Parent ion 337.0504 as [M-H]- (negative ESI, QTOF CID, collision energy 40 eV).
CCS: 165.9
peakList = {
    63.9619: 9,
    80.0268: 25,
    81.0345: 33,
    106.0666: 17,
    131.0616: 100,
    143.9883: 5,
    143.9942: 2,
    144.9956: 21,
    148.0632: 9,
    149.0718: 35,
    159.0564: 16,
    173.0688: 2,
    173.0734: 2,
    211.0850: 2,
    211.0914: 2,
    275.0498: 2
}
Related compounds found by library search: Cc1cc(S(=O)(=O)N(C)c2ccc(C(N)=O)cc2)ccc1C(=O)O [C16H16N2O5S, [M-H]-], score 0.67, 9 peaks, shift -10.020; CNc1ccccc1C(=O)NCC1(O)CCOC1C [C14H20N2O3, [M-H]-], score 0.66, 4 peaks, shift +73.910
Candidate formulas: C10H17ClF2O8 (-1.0 ppm), C14H14N2O6S (+1.2 ppm), C10H20ClFO7S (-7.6 ppm); 122 CHNOPSFCl formulas within 10 ppm
Candidate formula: C14H14N2O6S
How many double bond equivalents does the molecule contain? 9
Candidate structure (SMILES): Cc1cccc(C(N)=O)c1NS(=O)(=O)c1cc(C(=O)O)oc1C
